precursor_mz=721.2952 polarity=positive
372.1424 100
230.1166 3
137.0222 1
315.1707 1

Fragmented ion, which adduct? [2M+Na]+
Monoisotopic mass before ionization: 349.1525
Elemental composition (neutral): C18H23NO6
Present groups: carboxylic acid; amide; benzene ring
Structure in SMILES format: CCCN(CC1COc2ccccc2O1)C(=O)C1CCC(C(=O)O)O1
Instrument: Bruker timsTOF Pro 2
Collision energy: 20/40/60 eV combined
Collision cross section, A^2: 249.5
